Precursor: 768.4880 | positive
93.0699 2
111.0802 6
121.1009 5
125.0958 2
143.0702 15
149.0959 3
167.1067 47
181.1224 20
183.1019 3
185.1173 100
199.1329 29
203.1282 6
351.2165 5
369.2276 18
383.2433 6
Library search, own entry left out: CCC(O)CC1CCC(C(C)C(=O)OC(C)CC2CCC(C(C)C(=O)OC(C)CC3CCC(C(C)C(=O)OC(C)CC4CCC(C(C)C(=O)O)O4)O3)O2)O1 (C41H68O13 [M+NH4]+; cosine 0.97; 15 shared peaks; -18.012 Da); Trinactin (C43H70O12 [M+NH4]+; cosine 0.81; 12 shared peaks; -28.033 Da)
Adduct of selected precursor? [M+NH4]+
What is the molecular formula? C41H66O12
Identify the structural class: Phenylpropanoids and polyketides > Macrolides and analogues
Which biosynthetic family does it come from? Polyketides > Polyethers
SMILES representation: CCC1CC2CCC(O2)C(C)C(=O)OC(C)CC2CCC(O2)C(C)C(=O)OC(C)CC2CCC(O2)C(C)C(=O)OC(C)CC2CCC(O2)C(C)C(=O)O1
Proper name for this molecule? Monactin
Source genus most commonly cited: Streptomyces
Instrument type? Orbitrap ID-X
Which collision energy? 30% (normalized)
